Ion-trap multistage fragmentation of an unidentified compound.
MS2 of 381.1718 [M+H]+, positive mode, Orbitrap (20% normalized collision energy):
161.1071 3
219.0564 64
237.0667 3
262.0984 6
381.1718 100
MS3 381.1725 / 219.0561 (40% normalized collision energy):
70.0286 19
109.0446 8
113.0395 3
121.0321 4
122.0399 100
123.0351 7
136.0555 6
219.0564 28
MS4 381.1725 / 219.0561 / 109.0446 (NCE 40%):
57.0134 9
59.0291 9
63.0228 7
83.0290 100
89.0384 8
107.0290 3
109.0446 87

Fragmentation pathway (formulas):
C21H22FN4O2+, minus C10H14N2 gives C11H8FN2O2+
1. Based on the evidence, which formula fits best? C21H21FN4O2
2. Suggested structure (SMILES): COc1cn(-c2ccc(F)cc2)nc1C(=O)N1CCN(c2ccccc2)CC1
